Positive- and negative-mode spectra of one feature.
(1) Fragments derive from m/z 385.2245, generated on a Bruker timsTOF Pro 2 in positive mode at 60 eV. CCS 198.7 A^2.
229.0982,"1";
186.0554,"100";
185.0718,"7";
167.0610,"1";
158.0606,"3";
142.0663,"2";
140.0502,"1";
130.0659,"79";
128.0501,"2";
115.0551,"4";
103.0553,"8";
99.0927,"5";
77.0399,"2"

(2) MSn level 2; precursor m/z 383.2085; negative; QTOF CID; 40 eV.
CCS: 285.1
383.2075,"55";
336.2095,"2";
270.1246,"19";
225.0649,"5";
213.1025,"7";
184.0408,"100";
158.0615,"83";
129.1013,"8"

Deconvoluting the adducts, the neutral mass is 384.2172 from 385.2245 as [M+H]+, 384.2158 from 383.2085 as [M-H]-.
FORMULA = C21H28N4O3
FRAGMENTS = from the [M-H]- precursor, 270.1246 C15H16N3O2-, 213.1025 C13H13N2O-, 184.0408 C11H6NO2-, 158.0615 C10H8NO-, 129.1013 C6H13N2O-
SMILES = CCC(C)NC(=O)CN1CCN(C(=O)c2c(O)nc3ccccc3c2C)CC1
